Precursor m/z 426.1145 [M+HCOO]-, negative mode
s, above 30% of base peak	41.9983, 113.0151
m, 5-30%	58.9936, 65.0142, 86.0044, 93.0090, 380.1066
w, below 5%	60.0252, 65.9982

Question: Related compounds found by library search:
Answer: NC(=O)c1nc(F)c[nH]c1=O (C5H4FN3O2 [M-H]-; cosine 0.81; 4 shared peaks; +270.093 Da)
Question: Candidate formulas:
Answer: C17H20FN3O4S (+1.2 ppm), C18H16FN7S (-2.3 ppm), C15H22F2NO6P (+2.7 ppm), C20H16F5NO (+2.9 ppm), C19H22Cl2FN3 (-3.1 ppm); 62 CHNOPSFCl formulas within 5 ppm
Question: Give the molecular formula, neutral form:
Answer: C17H20FN3O4S
Question: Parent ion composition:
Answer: C18H21FN3O6S-
Question: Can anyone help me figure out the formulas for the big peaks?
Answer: 113.0151 C4H2FN2O-; 93.0090 C4HN2O-; 65.0142 C3HN2-
Question: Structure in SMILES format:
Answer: COc1cccc(S(=O)(=O)NC2CCC(Oc3ncc(F)cn3)CC2)c1
Question: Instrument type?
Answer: Orbitrap ID-X, MSn scans merged into one pseudo-MS2
Question: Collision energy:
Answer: merged NCE 15/20/40/60
